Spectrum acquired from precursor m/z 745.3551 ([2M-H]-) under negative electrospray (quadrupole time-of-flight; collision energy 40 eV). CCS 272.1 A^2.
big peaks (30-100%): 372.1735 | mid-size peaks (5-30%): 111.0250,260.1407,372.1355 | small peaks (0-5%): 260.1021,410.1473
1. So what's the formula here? C20H24FN3O3
2. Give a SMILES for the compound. CC1Cc2c(C(=O)N3CCC(Oc4cccc(F)c4)CC3)n[nH]c2C(C)O1
